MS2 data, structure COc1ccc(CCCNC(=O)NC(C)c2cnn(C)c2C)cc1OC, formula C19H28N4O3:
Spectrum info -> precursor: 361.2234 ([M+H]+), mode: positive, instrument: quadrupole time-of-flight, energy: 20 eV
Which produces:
[97.076,65][C5H9N2+] [123.092,100][C7H11N2+] [222.112,2][C12H16NO3+] [265.155,8][C14H21N2O3+] [361.223,26][C19H29N4O3+]
